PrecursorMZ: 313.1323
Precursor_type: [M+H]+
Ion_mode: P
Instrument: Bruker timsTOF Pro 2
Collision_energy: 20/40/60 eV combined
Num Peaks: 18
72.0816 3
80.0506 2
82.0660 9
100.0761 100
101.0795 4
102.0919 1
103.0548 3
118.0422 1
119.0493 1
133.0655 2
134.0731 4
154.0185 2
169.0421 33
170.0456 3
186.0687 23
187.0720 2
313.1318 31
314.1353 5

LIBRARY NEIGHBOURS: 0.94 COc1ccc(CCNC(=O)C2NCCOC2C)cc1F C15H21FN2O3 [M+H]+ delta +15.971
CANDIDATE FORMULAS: C11H22F2N4S2 (-1.2 ppm), C11H14F2N8O (-2.7 ppm), C15H21ClN2O3 (+3.1 ppm), C13H25FO3S2 (+6.8 ppm), C11H25N2O4PS (-7.2 ppm); 43 CHNOPSFCl formulas within 10 ppm
FORMULA: C15H21ClN2O3
PRECURSOR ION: C15H22ClN2O3+
FRAGMENTS: 186.0687 C9H13ClNO+; 169.0421 C9H10ClO+; 100.0761 C5H10NO+; 82.0660 C5H8N+; 72.0816 C4H10N+
SMILES: COc1ccc(CCNC(=O)C2NCCOC2C)c(Cl)c1
